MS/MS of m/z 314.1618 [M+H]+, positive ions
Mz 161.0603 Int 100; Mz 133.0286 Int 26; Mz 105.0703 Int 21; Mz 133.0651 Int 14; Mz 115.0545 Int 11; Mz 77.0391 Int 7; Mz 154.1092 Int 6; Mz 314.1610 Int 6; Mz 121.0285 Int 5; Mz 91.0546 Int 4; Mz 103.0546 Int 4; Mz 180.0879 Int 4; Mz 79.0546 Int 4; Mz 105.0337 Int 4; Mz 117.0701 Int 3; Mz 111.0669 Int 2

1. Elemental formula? C16H19N5O2
2. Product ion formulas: 161.0603 C10H9O2+; 133.0286 C8H5O2+; 105.0703 C8H9+
3. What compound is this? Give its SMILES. C=CCOc1ccccc1C(=O)N1CCN(c2nc[nH]n2)CC1
4. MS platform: Bruker timsTOF Pro 2
5. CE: stepped 20/40/60 eV
6. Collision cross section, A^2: 174.1
